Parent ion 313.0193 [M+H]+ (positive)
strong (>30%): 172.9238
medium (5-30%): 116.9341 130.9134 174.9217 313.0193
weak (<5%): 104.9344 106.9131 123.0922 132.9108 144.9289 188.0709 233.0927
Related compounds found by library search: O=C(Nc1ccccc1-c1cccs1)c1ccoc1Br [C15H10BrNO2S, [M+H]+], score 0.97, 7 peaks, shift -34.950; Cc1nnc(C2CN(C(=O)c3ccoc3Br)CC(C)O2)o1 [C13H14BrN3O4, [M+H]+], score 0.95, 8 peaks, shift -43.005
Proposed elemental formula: C12H13BrN2O3
Please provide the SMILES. N1CC2C(CCCN2C(=O)c2ccoc2Br)C1=O
Known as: (4aR,7aS)-1-(2-bromofuran-3-carbonyl)-octahydro-1H-pyrrolo[3,4-b]pyridin-5-one
MS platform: Bruker timsTOF Pro 2
Which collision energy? stepped 20/40/60 eV
